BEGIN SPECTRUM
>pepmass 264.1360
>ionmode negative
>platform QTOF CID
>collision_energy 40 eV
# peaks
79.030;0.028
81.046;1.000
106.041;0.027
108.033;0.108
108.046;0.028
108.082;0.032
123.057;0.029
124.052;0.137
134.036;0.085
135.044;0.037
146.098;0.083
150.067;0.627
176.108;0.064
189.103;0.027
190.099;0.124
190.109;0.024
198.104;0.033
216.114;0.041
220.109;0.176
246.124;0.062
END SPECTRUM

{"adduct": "[M-H]-", "neutral_mass": "265.1426", "precursor_ion": "C13H18N3O3-", "fragments": "220.109 C11H14N3O2-, 150.067 C7H8N3O-, 81.046 C4H5N2-", "formula": "C13H19N3O3", "rdbe": "6", "groups": "amide, alcohol, pyrazole", "smiles": "O=C(NC1CC(O)C12CCOCC2)c1n[nH]cc1C", "name": "N-[(1R,3R)-3-hydroxy-7-oxaspiro[3.5]nonan-1-yl]-4-methyl-1H-pyrazole-3-carboxamide"}
